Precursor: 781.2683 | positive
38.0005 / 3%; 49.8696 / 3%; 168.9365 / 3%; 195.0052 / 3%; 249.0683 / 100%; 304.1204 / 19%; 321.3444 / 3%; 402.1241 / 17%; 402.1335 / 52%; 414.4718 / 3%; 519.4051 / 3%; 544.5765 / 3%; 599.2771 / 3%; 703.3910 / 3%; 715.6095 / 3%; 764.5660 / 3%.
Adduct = [2M+Na]+
Formula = C18H25N3O2S2
Smiles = O=S(=O)(NC(C)(CC)c1nc(C)cs1)c1ccc2c(c1)N(C)CCC2
Instrument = Bruker timsTOF Pro 2
Collision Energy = 60 eV
Ccs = 275.3
